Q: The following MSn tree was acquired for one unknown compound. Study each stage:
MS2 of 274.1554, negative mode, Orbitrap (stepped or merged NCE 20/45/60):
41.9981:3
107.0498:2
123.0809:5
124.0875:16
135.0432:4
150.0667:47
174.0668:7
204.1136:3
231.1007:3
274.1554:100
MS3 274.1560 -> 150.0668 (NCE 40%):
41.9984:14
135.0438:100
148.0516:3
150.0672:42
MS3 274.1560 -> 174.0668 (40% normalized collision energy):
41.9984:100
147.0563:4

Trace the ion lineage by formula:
C15H20N3O2- -(C8H12O)-> C7H8N3O-
C15H20N3O2- -(C6H12O)-> C9H8N3O-
Adduct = [M-H]-
Formula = C15H21N3O2
Smiles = Cc1c(NC(=O)c2cc(C(C)C)oc2C)n[nH]c1CC
Name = N-(3-ethyl-4-methyl-1H-pyrazol-5-yl)-2-methyl-5-(propan-2-yl)furan-3-carboxamide
